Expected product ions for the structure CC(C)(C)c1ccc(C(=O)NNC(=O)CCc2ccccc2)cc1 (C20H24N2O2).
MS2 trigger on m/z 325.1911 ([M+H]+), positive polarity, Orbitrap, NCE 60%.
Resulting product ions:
57.0697 = 4 <C4H9+>
91.0540 = 9 <C7H7+>
105.0696 = 13 <C8H9+>
118.0775 = 4 <C9H10+>
137.0707 = 2 <C7H9N2O+>
146.0724 = 18 <C10H10O+>
161.0959 = 100 <C11H13O+>
193.1334 = 3 <C11H17N2O+>
